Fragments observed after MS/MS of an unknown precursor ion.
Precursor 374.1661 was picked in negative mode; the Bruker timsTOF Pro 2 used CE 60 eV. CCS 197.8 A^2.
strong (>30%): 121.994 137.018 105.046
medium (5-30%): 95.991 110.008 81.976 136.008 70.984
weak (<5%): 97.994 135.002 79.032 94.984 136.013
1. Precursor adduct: [M-H]-
2. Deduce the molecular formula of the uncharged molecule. C18H25N5O2S
3. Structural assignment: Cc1cn2cc(C(=O)NC3CC4CCC(C3)N4CC(=O)N(C)C)sc2n1
